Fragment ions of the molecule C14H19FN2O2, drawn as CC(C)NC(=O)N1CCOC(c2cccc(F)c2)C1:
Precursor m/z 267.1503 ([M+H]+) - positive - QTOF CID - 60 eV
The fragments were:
strong (>30%): 109.046 [C7H6F+] 101.039 148.057 [C9H7FN+] 91.055 136.056 [C8H7FN+] 146.054 [C10H7F+]
medium (5-30%): 121.046 [C8H6F+] 118.066 77.040 115.056 135.050 [C8H6FN+] 127.055 [C7H8FO+] 103.055 83.030 117.058 75.024
